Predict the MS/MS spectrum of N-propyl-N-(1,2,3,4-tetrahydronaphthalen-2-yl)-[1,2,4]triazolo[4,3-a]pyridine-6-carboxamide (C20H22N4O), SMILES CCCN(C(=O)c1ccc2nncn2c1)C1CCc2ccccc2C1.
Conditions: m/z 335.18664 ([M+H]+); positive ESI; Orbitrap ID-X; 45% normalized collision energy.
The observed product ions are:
{148.05030:100.0% [C7H6N3O+]|205.10852:65.6% [C10H13N4O+]|120.05532:23.5% [C6H6N3+]|188.14337:18.5% [C13H18N+]|99.08011:15.3%|57.03319:11.5%|131.08530:10.2% [C10H11+]|96.05526:8.7%}
